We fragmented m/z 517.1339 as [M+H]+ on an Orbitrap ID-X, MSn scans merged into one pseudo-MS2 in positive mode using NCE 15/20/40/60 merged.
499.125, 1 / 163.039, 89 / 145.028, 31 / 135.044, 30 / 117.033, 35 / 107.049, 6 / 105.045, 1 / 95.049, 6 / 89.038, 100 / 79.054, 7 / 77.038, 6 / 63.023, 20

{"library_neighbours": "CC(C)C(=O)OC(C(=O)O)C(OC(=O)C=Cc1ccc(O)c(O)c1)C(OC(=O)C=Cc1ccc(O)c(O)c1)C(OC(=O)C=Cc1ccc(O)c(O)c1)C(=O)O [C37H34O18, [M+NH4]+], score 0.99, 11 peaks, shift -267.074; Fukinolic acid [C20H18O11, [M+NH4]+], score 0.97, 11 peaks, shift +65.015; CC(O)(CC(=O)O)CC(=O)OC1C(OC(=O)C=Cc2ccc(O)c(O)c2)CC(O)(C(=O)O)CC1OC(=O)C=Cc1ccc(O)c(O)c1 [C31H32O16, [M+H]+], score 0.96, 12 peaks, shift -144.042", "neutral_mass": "516.1268", "formula": "C25H24O12", "fragments": "163.039 C9H7O3+, 145.028 C9H5O2+, 135.044 C8H7O2+, 117.033 C8H5O+, 107.049 C7H7O+, 95.049 C6H7O+, 89.038 C7H5+, 63.023 C5H3+", "diagnostic_ions": "163.039 = caffeoyl acylium; 77.038 = phenyl", "np_class": "Shikimates and Phenylpropanoids / Phenylpropanoids (C6-C3) / Cinnamic acids and derivatives", "smiles": "O=C(C=Cc1ccc(O)c(O)c1)OC1CC(O)(C(=O)O)CC(O)C1OC(=O)C=Cc1ccc(O)c(O)c1"}
